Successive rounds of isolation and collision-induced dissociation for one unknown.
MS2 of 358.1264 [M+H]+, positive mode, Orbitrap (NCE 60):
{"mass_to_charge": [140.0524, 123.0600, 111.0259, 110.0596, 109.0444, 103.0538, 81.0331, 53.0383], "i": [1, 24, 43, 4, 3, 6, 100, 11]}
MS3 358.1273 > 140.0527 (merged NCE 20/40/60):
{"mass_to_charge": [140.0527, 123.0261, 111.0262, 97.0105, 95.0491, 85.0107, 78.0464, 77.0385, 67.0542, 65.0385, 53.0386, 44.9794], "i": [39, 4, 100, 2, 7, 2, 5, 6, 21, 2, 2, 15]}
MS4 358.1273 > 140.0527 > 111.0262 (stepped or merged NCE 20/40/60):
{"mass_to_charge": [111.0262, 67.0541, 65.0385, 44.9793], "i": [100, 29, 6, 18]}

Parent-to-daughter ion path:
C20H21FNO2S+ -(C13H11FO2)-> C7H10NS+ -(CH3N)-> C6H7S+
{"formula": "C20H20FNO2S", "smiles": "O=C(CCc1ccccc1F)N(CCc1cccs1)Cc1ccoc1"}
